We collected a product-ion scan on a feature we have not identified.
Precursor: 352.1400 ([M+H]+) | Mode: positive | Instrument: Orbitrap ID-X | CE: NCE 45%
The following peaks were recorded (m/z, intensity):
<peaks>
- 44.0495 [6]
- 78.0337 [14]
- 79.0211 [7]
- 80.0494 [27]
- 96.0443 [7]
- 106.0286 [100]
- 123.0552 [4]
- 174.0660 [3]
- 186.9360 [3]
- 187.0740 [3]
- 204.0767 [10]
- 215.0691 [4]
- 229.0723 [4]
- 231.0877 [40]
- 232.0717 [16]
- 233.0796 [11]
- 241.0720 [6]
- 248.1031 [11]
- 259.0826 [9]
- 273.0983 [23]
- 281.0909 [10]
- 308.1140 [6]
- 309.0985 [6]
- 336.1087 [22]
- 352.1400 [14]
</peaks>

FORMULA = C18H17N5O3
NAME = PIK-90
SMILES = COc1ccc2c3n(c(=NC(=O)c4cccnc4)nc2c1OC)CCN3
